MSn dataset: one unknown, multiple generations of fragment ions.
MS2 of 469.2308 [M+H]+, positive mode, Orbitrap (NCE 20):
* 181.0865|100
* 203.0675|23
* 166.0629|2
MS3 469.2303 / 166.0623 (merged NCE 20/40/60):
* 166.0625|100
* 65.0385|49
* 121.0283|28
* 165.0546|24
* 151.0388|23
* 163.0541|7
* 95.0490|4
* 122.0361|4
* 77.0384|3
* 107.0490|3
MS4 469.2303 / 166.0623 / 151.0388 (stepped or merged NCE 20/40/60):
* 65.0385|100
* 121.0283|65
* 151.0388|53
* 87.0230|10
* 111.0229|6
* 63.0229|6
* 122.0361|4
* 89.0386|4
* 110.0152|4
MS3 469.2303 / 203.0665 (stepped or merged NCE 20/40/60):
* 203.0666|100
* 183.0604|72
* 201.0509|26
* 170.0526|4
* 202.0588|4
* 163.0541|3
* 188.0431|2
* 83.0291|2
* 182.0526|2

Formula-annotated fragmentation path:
C27H31F2N2O3+, minus C18H21F2N2 gives C9H10O3+, minus CH3 gives C8H7O3+
C27H31F2N2O3+, minus C14H22N2O3 gives C13H9F2+
Question: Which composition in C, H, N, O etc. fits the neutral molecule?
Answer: C27H30F2N2O3
Question: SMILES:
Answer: COc1ccc(CN2CCN(C(c3ccc(F)cc3)c3ccc(F)cc3)CC2)c(OC)c1OC
Question: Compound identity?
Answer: lomerizine
